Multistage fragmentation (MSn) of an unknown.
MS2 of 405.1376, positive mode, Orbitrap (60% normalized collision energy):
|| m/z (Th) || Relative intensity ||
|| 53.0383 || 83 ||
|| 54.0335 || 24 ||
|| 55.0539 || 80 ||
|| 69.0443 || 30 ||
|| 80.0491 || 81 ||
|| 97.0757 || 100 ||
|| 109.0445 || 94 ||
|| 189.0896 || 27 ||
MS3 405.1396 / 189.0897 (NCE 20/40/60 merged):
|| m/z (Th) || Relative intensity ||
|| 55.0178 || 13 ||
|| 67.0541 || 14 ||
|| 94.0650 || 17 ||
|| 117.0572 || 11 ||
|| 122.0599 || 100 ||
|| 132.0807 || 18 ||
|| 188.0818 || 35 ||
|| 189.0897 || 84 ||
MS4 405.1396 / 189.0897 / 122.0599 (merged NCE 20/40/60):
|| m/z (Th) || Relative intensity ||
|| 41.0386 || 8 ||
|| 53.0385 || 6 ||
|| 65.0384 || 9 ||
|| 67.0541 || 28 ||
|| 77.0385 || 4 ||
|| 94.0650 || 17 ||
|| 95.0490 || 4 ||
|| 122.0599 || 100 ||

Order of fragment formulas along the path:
C19H22FN4O3S+, minus C9H11FNO2S gives C10H11N3O+
Adduct	[M+H]+
Formula	C19H21FN4O3S
Smiles	Cc1[nH]c(-c2nnc(C3CCC3)o2)c(C)c1S(=O)(=O)NCc1ccccc1F
Name	5-(5-CYCLOBUTYL-1,3,4-OXADIAZOL-2-YL)-N-[(2-FLUOROPHENYL)METHYL]-2,4-DIMETHYL-1H-PYRROLE-3-SULFONAMIDE
